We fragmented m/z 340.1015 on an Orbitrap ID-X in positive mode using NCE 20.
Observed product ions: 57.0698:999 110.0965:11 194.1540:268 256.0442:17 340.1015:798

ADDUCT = [M+H]+
FORMULA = C15H22BrN3O
DIAGNOSTIC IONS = 57.0698 = butyl cation
SMILES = CC(C)(C)C(=O)N1C2CCC1CC(n1cc(Br)cn1)C2
